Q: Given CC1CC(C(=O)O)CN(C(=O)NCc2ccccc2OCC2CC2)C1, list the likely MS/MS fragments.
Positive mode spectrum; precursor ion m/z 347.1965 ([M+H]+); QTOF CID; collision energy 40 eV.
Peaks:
BIG PEAKS (over 30%) | 91.0549 [C7H7+],98.0970 [C6H12N+],105.0703 [C8H9+],107.0498 [C7H7O+],119.0498 [C8H7O+],126.0920 [C7H12NO+],133.0658 [C9H9O+],142.0871 [C7H12NO2+],144.1027 [C7H14NO2+],161.0966 [C11H13O+],169.0979 [C8H13N2O2+]
MID-SIZE PEAKS (5 to 30%) | 141.1027 [C7H13N2O+]
CCS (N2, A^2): 181.4
